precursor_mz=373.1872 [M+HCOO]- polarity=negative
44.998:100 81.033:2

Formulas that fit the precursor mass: C13H25ClN8 (-0.2 ppm), C13H24F4N4O (+1.1 ppm), C18H24N4O2 (-2.8 ppm), C9H26FN8O2P (-3.2 ppm); 17 CHNOPSFCl formulas within 5 ppm
Identify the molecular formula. C18H24N4O2
Best-matching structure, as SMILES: O=C(NCCCc1ccccc1)Nc1cnn(C2CCOCC2)c1
MS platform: Orbitrap ID-X
CE: NCE 60
